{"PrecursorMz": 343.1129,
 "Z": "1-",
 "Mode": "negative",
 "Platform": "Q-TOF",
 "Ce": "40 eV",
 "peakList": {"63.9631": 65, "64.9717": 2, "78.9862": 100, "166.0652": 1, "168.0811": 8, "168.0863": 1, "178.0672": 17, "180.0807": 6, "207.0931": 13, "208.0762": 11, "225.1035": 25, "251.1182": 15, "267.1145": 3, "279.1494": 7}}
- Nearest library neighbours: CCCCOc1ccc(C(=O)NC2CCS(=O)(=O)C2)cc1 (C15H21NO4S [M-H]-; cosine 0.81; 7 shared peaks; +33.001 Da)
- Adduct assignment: [M-H]-
- Identify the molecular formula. C18H20N2O3S
- Best-matching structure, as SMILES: O=C(CNc1ccccc1-c1ccccc1)NC1CCS(=O)(=O)C1
